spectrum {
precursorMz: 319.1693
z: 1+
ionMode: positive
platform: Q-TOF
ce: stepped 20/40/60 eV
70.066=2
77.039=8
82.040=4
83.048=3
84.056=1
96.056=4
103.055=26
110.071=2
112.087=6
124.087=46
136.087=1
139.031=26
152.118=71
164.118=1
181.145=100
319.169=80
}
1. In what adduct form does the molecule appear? [M+H]+
2. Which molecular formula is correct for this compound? C17H23ClN4
3. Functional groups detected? tertiary amine, benzene ring, piperidine, aryl chloride
4. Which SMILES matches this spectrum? c1c(Cl)cccc1C(C)N1CCCC(c2nncn2CC)C1
